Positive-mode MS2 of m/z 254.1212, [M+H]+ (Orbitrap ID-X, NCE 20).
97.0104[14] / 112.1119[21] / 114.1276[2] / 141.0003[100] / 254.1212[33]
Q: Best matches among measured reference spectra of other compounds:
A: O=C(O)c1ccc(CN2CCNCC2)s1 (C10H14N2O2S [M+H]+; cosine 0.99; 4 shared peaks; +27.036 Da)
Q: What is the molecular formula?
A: C13H19NO2S
Q: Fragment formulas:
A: 141.0003 C6H5O2S+; 112.1119 C7H14N+; 97.0104 C5H5S+
Q: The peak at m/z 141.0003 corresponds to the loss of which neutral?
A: C7H15N
Q: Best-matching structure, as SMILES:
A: CC1CCCC(C)N1Cc1ccc(C(=O)O)s1
